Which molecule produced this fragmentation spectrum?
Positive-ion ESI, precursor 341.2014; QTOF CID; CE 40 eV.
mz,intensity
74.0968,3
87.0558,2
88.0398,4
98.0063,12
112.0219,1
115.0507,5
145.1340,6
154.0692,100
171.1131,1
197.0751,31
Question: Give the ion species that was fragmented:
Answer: [M+H]+
Question: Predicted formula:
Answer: C16H28N4O2S
Question: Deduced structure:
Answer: CCC(C)NC(=O)C(C)NC(=O)NCc1csc(C(C)(C)C)n1
